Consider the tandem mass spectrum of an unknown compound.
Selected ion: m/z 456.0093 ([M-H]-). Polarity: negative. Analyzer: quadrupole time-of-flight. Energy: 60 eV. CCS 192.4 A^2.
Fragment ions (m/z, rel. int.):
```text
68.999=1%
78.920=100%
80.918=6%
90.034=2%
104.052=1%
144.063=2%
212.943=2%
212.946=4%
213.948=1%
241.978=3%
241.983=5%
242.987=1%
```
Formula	C16H19BrF3NO4S
Name	ethyl 3-bromo-4-{[3-(trifluoromethyl)cyclohexyl]sulfamoyl}benzoate
Smiles	CCOC(=O)c1ccc(S(=O)(=O)NC2CCCC(C(F)(F)F)C2)c(Br)c1
